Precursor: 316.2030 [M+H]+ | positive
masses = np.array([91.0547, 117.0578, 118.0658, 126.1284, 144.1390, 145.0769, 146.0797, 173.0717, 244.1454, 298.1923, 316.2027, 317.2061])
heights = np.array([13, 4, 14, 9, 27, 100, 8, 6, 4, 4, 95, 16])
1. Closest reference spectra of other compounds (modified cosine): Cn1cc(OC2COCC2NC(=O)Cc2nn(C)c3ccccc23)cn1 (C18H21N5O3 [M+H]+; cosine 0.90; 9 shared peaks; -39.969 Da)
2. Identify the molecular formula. C18H25N3O2
3. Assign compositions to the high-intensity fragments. 145.0769 C9H9N2+, 144.1390 C8H18NO+, 126.1284 C8H16N+
4. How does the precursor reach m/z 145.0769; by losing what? C9H17NO2
5. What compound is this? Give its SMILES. CCC1CN(C(=O)Cc2nn(C)c3ccccc23)CC(CC)O1
6. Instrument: Bruker timsTOF Pro 2
7. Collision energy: stepped 20/40/60 eV
